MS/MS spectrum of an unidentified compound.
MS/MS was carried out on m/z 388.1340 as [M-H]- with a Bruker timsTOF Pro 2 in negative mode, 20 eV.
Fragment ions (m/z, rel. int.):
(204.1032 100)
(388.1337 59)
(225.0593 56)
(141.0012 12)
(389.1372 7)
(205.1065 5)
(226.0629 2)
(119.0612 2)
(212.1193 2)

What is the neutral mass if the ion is [M-H]-? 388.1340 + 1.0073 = 389.1413 Da.
Elemental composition C19H23N3O4S (+0.9 ppm, RDBE 10), picked from 110 formulas within 10 ppm.
Formulas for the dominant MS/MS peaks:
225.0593 C11H13O3S-, loss of C8H9N3O
141.0012 C6H5O2S-, loss of C13H17N3O2
Explained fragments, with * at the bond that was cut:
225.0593 *C1(S(=O)(=O)c2ccccc2)CCOCC1
141.0012 *S(=O)(=O)c1ccccc1
So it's O=C(NC1CCCc2cn[nH]c21)C1(S(=O)(=O)c2ccccc2)CCOCC1, which fits C19H23N3O4S.
Stereochemical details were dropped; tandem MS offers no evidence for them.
